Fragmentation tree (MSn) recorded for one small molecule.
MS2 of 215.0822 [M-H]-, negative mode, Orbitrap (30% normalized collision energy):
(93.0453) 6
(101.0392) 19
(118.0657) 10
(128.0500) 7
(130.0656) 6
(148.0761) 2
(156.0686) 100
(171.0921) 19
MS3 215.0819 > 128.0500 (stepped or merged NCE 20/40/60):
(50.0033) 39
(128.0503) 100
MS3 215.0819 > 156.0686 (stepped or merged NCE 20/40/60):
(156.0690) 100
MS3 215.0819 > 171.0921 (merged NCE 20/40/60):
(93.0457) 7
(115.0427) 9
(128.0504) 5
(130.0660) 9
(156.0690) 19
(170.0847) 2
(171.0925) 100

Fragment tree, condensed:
C12H11N2O2- -(C3H5NO2)-> C9H6N-
C12H11N2O2- -(C2H3O2)-> C10H8N2-
C12H11N2O2- -(CO2)-> C11H11N2-
Neutral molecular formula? C12H12N2O2
Putative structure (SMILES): Cc1nn(CC(=O)O)cc1-c1ccccc1
